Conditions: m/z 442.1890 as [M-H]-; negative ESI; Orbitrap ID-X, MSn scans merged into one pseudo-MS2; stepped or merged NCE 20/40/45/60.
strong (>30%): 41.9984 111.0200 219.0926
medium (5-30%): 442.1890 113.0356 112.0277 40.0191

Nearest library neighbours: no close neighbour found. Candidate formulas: C19H39Cl2N3S2 (+0.1 ppm), C14H27F6N5O4 (-1.0 ppm), C25H25N5O3 (+1.2 ppm); 69 CHNOPSFCl formulas within 5 ppm. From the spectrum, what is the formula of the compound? C25H25N5O3. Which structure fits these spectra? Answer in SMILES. Cc1ccc2nc(-c3cccnc3)cc(C(=O)N3CCCC3CC3(C)NC(=O)NC3=O)c2c1.
